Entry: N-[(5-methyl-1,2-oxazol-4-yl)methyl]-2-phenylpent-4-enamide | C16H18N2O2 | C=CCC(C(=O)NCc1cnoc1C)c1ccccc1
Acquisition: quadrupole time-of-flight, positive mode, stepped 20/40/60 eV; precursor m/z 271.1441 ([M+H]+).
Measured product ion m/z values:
peak_mz = 79.056 91.055 96.045 106.066 116.062 118.065 119.074 127.056 130.042 131.086 133.102 134.061 143.073 158.097 160.112 173.060 176.108 188.107 271.145
Height = 4.9 81.0 11.7 16.1 3.8 3.5 2.7 3.1 5.3 65.9 6.4 7.7 3.9 4.3 3.3 23.1 100.0 5.1 11.8
annotation = [C6H7+] [C7H7+] [C5H6NO+] [C7H8N+] [C9H8+] [C8H8N+] [C8H9N+] - [C9H6O+] [C10H11+] [C10H13+] [C8H8NO+] [C10H9N+] [C11H12N+] [C11H14N+] - [C11H14NO+] [C12H14NO+] [C16H19N2O2+]
Collision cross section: 186.0
